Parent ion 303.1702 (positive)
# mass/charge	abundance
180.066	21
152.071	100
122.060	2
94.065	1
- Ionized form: [M+H]+
- Neutral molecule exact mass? 302.1630
- Which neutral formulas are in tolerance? C17H22N2O3 (-0.4 ppm), C9H24ClFN6O2 (-1.3 ppm), C12H25F3N2OS (-3.5 ppm), C14H23FN2O4 (-4.2 ppm), C10H19FN8O2 (+4.7 ppm); 13 CHNOPSFCl formulas within 5 ppm
- What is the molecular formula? C17H22N2O3
- Substructures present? amide; methoxy; pyridine
- Top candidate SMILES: COc1cn(CC(=O)NCC2CC3C=CC2C3)c(C)cc1=O
- Instrument: Orbitrap ID-X
- Energy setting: NCE 60
